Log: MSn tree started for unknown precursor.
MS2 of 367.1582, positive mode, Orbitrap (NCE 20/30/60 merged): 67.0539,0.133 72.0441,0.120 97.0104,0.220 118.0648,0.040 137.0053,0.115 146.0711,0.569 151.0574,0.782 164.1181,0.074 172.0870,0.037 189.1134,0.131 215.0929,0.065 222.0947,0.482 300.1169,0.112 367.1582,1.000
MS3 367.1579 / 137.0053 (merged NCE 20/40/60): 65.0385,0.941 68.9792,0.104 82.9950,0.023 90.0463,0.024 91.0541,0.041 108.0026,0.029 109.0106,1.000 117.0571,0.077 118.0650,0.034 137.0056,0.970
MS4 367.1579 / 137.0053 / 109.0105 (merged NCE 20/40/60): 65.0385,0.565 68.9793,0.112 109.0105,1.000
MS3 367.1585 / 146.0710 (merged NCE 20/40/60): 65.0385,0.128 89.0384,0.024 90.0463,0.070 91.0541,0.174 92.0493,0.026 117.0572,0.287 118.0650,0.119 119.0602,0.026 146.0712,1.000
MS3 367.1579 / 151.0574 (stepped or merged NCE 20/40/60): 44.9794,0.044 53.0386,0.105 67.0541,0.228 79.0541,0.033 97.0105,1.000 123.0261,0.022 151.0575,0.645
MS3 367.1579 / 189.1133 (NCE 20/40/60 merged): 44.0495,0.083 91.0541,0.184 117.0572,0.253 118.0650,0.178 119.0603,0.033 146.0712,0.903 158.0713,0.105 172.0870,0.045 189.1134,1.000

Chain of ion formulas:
C20H23N4OS+, minus C13H18N4 gives C7H5OS+, minus CO gives C6H5S+
C20H23N4OS+, minus C12H15NOS gives C8H8N3+
C20H23N4OS+, minus C11H12N4O gives C9H11S+
C20H23N4OS+, minus C10H10OS gives C10H13N4+
Adduct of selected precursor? [M+H]+. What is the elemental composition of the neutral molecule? C20H22N4OS. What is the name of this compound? N-{2-[4-(pyridin-3-yl)-1H-pyrazol-1-yl]ethyl}-1-(thiophen-2-yl)cyclopentane-1-carboxamide. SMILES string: O=C(NCCn1cc(-c2cccnc2)cn1)C1(c2cccs2)CCCC1.
